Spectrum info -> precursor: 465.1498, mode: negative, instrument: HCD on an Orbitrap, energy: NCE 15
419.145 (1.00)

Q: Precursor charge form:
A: [M+HCOO]-
Q: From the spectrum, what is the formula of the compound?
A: C21H25FN2O4S
Q: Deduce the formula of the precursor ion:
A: C22H26FN2O6S-
Q: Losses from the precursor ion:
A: CH2O2 (formic acid from the adduct) to 419.145
Q: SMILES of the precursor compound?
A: c1ccc(CS(=O)(=O)NCC2CCN(C(=O)COc3ccccc3)CC2)cc1F
